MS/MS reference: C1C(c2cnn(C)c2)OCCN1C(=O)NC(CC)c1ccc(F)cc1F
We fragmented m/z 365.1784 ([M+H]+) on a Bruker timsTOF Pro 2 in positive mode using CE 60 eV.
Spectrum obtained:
LOW: 125.0715 [C6H9N2O+] 122.0724 96.0689 [C5H8N2+] 83.0613 [C4H7N2+] 80.0510 107.0613 97.0763 [C5H9N2+] 168.1135 [C8H14N3O+] 101.0208 81.0458
MID: 123.0800 95.0612 109.0768
HIGH: 127.0363 [C7H5F2+]
Ion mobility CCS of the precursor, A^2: 180.6
